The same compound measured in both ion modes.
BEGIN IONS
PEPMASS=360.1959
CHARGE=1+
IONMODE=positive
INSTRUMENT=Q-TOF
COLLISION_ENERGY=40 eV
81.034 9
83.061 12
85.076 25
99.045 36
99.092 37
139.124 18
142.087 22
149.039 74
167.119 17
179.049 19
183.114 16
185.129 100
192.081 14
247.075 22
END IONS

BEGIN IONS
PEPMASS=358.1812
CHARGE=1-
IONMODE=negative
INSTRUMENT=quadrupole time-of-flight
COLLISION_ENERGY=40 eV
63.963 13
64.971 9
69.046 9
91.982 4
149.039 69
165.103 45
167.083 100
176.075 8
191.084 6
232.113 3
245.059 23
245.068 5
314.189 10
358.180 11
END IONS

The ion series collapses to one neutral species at 359.1886 from 360.1959 as [M+H]+; 359.1885 from 358.1812 as [M-H]-.
Elemental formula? C16H29N3O4S. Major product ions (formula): from the [M+H]+ precursor, 185.129 C9H17N2O2+, 142.087 C7H12NO2+, 99.092 C5H11N2+, 99.045 C5H7O2+, 85.076 C4H9N2+. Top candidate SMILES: S(=O)(=O)(N1CCN(CC2(C(=O)O)CC2)CC1)N(C)C1CCCCC1. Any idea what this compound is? 1-({4-[cyclohexyl(methyl)sulfamoyl]piperazin-1-yl}methyl)cyclopropane-1-carboxylic acid.
